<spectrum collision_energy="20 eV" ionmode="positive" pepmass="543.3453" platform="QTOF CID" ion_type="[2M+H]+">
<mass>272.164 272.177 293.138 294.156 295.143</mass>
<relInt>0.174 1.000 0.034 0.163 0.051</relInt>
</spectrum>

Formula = C16H21N3O
Fragments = 272.177 C16H22N3O+
